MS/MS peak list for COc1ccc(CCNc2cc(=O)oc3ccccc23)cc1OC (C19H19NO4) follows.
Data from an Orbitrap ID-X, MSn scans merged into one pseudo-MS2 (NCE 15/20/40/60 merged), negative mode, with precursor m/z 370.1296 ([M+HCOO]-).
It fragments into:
peak_mz | I | label
---: | ---: | ---:
44.9977 | 60 | 
93.0346 | 115 | C6H5O-
118.0298 | 171 | 
121.0295 | 539 | C7H5O2-
136.0528 | 417 | C8H8O2-
160.0403 | 240 | C9H6NO2-
161.0480 | 62 | C9H7NO2-
324.1241 | 999 | C19H18NO4-
